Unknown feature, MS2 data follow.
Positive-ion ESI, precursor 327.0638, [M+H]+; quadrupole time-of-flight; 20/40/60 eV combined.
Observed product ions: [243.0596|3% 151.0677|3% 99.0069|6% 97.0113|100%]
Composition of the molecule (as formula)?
C14H15FN2O2S2
Structure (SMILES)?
c1(N2CCCS2(=O)=O)cc(NCc2ccsc2)ccc1F
Common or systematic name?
2-(2-fluoro-5-{[(thiophen-3-yl)methyl]amino}phenyl)-1lambda6,2-thiazolidine-1,1-dione
